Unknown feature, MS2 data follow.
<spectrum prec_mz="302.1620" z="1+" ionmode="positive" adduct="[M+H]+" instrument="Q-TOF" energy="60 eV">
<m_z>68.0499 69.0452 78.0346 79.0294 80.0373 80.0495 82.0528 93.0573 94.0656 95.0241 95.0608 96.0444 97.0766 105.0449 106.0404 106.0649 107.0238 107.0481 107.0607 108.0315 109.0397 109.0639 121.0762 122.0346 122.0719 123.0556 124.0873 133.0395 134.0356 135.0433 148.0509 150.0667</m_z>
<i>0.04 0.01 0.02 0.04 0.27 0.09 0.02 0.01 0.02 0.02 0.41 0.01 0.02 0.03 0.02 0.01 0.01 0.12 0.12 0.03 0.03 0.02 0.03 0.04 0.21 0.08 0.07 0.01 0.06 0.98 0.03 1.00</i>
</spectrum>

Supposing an [M+H]+ ion, M works out to 302.1620 - 1.0073 = 301.1547 Da.
Mass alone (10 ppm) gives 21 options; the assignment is C15H19N5O2, error +2.8 ppm, RDBE 9.
Breaking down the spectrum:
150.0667 C7H8N3O+, loss of C8H12N2O
122.0719 C6H8N3+, loss of C9H12N2O2
107.0607 C6H7N2+, loss of C9H13N3O2
95.0608 C5H7N2+, loss of C10H13N3O2
80.0373 C4H4N2+, loss of C11H16N3O2
Best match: CCc1ncc(NC(=O)C2CCOC2c2cnn(C)c2)cn1 [C15H19N5O2]
